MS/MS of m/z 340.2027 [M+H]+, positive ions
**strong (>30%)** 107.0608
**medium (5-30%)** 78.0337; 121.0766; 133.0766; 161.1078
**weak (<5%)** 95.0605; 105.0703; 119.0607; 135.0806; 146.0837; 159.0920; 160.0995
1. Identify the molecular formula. C20H25N3O2
2. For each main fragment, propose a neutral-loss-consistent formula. 161.1078 C10H13N2+; 133.0766 C8H9N2+; 121.0766 C7H9N2+; 107.0608 C6H7N2+; 78.0337 C5H4N+
3. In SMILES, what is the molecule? Cc1ccc(C)c(OCC(=O)NC2CCN(c3ccccn3)CC2)c1
4. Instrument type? Bruker timsTOF Pro 2
5. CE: 40 eV
6. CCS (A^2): 182.8
